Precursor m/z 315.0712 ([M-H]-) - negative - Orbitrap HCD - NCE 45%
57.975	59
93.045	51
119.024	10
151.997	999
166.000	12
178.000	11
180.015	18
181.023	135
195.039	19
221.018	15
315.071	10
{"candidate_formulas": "C10H13F5N4S (+1.2 ppm), C11H18F2O6S (-2.3 ppm), C15H13FN4OS (-3.0 ppm); 34 CHNOPSFCl formulas within 5 ppm", "formula": "C15H13FN4OS", "groups": "amide, benzene ring, pyridine, thiazole, aryl fluoride", "smiles": "CN(CC(=O)Nc1cccnc1)c1nc2c(F)cccc2s1"}
